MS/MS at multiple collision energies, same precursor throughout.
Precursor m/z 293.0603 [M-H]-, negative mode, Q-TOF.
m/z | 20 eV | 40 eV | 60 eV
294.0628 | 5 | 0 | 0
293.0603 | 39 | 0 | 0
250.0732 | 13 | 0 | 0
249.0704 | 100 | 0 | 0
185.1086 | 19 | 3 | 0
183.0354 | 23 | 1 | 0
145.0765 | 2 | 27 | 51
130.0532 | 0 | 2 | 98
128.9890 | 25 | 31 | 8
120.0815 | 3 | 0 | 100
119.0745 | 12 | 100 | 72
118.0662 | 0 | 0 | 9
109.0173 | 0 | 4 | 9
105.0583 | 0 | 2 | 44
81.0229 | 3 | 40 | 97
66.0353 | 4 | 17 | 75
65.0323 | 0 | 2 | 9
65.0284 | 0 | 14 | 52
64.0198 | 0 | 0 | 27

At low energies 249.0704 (C12H13N2O2S-) dominates the spectrum; 120.0815 (C8H10N-) does so at high energies.
- Interpreted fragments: 249.0704 C12H13N2O2S-, 183.0354 C8H9NO2S-, 128.9890 C4H3NO2S-, 120.0815 C8H10N-, 119.0745 C8H9N-, 105.0583 C7H7N-, 81.0229 C4H3NO-, 66.0353 C4H4N-
- Which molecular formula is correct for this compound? C13H14N2O4S
- Annotation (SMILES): CCc1cccc(NS(=O)(=O)c2c[nH]c(C(=O)O)c2)c1
- Which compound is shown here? 4-[(3-ethylphenyl)sulfamoyl]-1H-pyrrole-2-carboxylic acid
